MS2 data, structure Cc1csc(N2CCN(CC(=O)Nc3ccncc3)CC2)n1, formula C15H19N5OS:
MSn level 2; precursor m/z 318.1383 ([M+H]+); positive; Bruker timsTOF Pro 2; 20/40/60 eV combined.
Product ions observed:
mz,intensity,formula
318.1390,37,C15H20N5OS+
196.0908,100,C9H14N3S+
184.0908,8,C8H14N3S+
167.0645,12,C8H11N2S+
141.0485,48,C6H9N2S+
115.0329,21,C4H7N2S+
82.0654,24,C5H8N+
80.0496,9,C5H6N+
CCS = 182.1
